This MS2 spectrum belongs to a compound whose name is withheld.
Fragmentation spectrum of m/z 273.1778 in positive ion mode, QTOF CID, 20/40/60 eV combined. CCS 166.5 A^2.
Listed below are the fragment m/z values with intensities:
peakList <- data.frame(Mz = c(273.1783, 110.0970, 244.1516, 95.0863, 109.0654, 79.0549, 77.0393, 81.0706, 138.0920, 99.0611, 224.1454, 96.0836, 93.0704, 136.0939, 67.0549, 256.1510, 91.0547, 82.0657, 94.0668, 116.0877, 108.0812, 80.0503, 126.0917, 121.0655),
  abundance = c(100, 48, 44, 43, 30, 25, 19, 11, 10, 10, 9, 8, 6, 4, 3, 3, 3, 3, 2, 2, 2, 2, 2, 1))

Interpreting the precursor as [M+H]+ gives M = 273.1778 - 1.0073, i.e. 272.1705 Da.
My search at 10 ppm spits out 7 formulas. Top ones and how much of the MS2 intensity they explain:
C16H26ClF -0.7 ppm, 34%
C9H20N8O2 -1.5 ppm, 72%
C14H22F2N2O +1.9 ppm, 97%
C17H21FN2 +6.1 ppm, 77%
C14H25FN2S -6.3 ppm, 61%
C17H21FN2 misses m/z 109.0654; C14H22F2N2O gets it as C7H9O+.
Going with C14H22F2N2O here - most fragments fit it, +1.9 ppm off, RDBE 4.
Sub-formulas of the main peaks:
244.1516 C13H20F2NO+, loss of CH3N
224.1454 C13H19FNO+, loss of CH4FN
138.0920 C8H12NO+, loss of C6H11F2N
110.0970 C7H12N+, loss of C7H11F2NO
109.0654 C7H9O+, loss of C7H14F2N2
99.0611 C6H8F+, loss of C8H15FN2O
95.0863 C7H11+, loss of C7H12F2N2O
93.0704 C7H9+, loss of C7H14F2N2O
81.0706 C6H9+, loss of C8H14F2N2O
Structural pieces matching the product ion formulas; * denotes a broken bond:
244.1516 *C(C(=O)NCC1(C)CC(F)(F)C1)C1(*)CCCC1
138.0920 *C(=O)C1NCC12CCCC2
110.0970 *C1NCC12CCCC2
81.0706 *CC1(*)CCCC1
Formula C14H22F2N2O - structure CC1(CNC(=O)C2NCC23CCCC3)CC(F)(F)C1.
